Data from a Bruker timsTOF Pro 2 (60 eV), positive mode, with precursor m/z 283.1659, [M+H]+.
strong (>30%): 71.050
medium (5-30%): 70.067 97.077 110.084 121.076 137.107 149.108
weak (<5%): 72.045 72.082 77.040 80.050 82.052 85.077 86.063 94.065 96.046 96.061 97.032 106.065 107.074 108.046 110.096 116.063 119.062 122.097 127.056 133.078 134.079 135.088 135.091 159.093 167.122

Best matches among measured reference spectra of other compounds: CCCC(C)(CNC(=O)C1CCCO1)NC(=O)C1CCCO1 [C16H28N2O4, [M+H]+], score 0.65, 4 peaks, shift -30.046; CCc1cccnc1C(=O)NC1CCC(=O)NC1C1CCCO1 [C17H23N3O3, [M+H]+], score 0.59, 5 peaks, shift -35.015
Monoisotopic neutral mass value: 282.1580
Elemental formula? C14H22N2O4
Parent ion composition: C14H23N2O4+
Substructures: amide
Best-matching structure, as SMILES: O=C(NCC1(NC(=O)C2CCCO2)CC1)C1CCCO1
